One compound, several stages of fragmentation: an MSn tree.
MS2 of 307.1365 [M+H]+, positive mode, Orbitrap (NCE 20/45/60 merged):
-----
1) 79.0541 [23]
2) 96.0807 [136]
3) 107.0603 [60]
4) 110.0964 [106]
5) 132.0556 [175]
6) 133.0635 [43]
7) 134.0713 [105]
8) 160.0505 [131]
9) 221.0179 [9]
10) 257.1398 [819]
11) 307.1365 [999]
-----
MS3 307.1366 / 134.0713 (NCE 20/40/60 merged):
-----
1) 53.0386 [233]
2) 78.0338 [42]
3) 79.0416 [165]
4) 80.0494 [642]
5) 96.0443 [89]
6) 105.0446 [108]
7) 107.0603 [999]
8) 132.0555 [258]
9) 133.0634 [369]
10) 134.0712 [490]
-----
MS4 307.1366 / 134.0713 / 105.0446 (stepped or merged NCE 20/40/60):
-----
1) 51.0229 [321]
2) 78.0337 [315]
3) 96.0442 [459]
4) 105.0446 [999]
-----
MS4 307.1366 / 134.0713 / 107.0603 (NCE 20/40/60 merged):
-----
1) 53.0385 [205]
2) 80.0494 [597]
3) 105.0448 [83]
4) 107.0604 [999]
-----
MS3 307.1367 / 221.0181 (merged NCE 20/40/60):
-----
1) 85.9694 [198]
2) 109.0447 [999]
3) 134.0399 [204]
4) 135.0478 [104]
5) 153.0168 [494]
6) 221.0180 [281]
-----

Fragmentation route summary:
C15H17F2N4O+, minus C8H9F2NO gives C7H8N3+, minus CH3N gives C6H5N2+
C15H17F2N4O+, minus C8H9F2NO gives C7H8N3+, minus CHN gives C6H7N2+
Formula	C15H16F2N4O
Smiles	O=C(Cn1ncc2ncccc21)N1CCC2(CC1)CC2(F)F
